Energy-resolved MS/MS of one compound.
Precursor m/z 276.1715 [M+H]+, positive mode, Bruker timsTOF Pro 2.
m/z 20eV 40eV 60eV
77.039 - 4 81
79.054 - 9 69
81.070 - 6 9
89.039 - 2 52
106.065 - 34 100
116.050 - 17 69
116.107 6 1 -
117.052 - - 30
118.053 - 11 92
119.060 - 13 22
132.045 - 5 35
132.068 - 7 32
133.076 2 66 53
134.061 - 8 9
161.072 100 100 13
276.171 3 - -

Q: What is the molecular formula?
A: C15H21N3O2
Q: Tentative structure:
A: Cc1ccc(-c2n[nH]cc2CNCC2(CCO)CC2)o1
Q: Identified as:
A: 2-{1-[({[3-(5-methylfuran-2-yl)-1H-pyrazol-4-yl]methyl}amino)methyl]cyclopropyl}ethan-1-ol
